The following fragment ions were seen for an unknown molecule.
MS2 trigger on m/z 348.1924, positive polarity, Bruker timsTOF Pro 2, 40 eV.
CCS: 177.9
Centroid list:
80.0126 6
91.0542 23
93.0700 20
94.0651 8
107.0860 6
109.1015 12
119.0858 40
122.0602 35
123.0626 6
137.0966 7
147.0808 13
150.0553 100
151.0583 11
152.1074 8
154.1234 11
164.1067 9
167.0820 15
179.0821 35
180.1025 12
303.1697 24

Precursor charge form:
[M+H]+
m/z 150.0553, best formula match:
C8H8NO2+
Write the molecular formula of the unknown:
C18H25N3O4
Degrees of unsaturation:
8
Resolved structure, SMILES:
NC(=O)C1CCC(C2CCN(C(=O)c3onc4c3CCCC4)CC2)O1
Compound:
(2R,5S)-5-[1-(4,5,6,7-tetrahydro-2,1-benzoxazole-3-carbonyl)piperidin-4-yl]oxolane-2-carboxamide
